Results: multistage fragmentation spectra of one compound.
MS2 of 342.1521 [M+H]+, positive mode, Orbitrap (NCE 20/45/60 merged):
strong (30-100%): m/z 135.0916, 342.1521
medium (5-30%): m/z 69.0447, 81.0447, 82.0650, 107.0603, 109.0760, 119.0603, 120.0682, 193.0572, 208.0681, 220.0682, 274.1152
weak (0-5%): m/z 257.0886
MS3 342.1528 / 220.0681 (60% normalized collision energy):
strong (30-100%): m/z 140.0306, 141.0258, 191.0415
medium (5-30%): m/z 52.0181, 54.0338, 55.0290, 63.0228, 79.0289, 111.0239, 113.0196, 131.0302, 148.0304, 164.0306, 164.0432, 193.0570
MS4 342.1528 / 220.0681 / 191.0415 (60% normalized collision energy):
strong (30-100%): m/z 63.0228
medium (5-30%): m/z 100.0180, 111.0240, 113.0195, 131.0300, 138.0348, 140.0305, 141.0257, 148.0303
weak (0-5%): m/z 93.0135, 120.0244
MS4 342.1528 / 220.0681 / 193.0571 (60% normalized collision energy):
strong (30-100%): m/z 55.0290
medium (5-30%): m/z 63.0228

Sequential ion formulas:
C18H18F2N5+, minus C7H10N2 gives C11H8F2N3+, minus CH3N gives C10H5F2N2+
C18H18F2N5+, minus C7H10N2 gives C11H8F2N3+, minus CHN gives C10H7F2N2+
Formula	C18H17F2N5
Smiles	Fc1cccc(F)c1-c1ccc(N2CCC(c3ncc[nH]3)CC2)nn1
